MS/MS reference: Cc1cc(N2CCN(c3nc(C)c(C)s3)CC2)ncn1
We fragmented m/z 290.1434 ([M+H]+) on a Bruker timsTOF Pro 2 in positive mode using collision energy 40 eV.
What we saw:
strong (>30%): 109.077 136.087 [C7H10N3+] 181.081 [C9H13N2S+]
medium (5-30%): 87.027 95.060 [C5H7N2+] 137.070 155.063 [C7H11N2S+] 162.102 [C9H12N3+] 162.106 181.077
weak (<5%): 92.048 93.046 [C5H5N2+] 128.053 139.035 152.055 153.048 [C7H9N2S+] 154.069 [C8H12NS+] 290.142 [C14H20N5S+]
CCS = 174.3
